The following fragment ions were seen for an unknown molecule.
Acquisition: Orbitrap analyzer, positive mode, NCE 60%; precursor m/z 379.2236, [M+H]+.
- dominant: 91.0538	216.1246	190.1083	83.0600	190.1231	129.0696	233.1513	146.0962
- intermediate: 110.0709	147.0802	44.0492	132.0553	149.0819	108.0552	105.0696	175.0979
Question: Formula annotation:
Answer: C21H26N6O
Question: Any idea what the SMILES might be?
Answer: Cc1nc(NCCNC(=O)CCCc2ccccc2)cc(-n2ccnc2C)n1
